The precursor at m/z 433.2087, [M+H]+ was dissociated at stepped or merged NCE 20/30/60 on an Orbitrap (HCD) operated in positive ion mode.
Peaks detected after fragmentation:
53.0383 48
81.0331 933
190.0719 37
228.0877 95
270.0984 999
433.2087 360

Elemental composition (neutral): C22H24N8O2. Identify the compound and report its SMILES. c1cccnc1N1CCN(C(=O)CCc2nnc3ccc(NCc4ccco4)nn23)CC1.
